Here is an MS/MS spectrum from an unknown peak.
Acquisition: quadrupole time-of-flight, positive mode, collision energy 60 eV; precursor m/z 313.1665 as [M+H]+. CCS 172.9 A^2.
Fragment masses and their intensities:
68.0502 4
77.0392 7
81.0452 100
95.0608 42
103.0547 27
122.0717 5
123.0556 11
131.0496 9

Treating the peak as [M+H]+ leaves a neutral of 313.1665 - 1.0073 = 312.1592 Da.
32 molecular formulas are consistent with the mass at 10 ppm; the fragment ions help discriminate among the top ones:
C10H20N10S -0.3 ppm, 100%
C17H20N4O2 +1.9 ppm, 100%
C12H21ClN8 +4.7 ppm, 100%
NOTE: C17H20N4O2 and C10H20N10S tie on coverage -> reporting C17H20N4O2 (+1.9 ppm, RDBE 10)
Formulas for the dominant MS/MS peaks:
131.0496 C9H7O+, loss of C8H14N4O
123.0556 C6H7N2O+, loss of C11H14N2O
103.0547 C8H7+, loss of C9H14N4O2
95.0608 C5H7N2+, loss of C12H14N2O2
81.0452 C4H5N2+, loss of C13H16N2O2
Observed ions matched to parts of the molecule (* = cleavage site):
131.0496 *C(=O)CC(*)c1ccccc1
123.0556 *C(=O)CCc1c[nH]cn1
103.0547 *CC(*)c1ccccc1
95.0608 *CCc1c[nH]cn1
So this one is 1-[3-(1H-imidazol-4-yl)propanoyl]-7-phenyl-1,4-diazepan-5-one, C17H20N4O2, with SMILES O=C1CC(c2ccccc2)N(C(=O)CCc2c[nH]cn2)CCN1.
